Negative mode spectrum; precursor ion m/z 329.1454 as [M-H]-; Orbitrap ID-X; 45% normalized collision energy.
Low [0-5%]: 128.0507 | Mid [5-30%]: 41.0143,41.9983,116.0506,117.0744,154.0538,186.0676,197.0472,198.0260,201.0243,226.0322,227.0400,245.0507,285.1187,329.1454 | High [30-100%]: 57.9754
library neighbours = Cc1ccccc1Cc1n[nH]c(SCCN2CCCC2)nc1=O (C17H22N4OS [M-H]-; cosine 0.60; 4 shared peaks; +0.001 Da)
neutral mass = 330.1514
candidate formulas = C12H25F2N2O4P (+2.0 ppm), C11H24F2N4O3S (-3.2 ppm), C17H22N4OS (+3.8 ppm), C16H24ClFN2O2 (+5.0 ppm); 22 CHNOPSFCl formulas within 5 ppm
formula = C17H22N4OS
fragments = 285.1187 C15H17N4S-; 245.0507 C11H9N4OS-; 116.0506 C8H6N-
smiles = CCCCCCSc1nnc2c(n1)OC(C)Nc1ccccc1-2
